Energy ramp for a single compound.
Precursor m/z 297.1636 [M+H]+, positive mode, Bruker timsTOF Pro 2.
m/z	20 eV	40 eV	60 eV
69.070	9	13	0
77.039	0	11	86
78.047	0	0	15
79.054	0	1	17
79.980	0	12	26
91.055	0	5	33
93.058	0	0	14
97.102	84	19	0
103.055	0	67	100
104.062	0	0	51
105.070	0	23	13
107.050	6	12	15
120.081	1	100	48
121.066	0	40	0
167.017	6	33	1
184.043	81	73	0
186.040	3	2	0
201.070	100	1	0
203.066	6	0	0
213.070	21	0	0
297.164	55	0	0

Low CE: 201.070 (C8H13N2O2S+) most intense. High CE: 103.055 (C8H7+) most intense.
FRAGMENTS	213.070 C9H13N2O2S+; 201.070 C8H13N2O2S+; 184.043 C8H10NO2S+; 167.017 C8H7O2S+; 120.081 C8H10N+; 105.070 C8H9+; 104.062 C8H8+; 103.055 C8H7+
FORMULA	C15H24N2O2S
SMILES	CC(C)C(NCCc1ccc(S(N)(=O)=O)cc1)C1CC1
NAME	4-{2-[(1-cyclopropyl-2-methylpropyl)amino]ethyl}benzene-1-sulfonamide
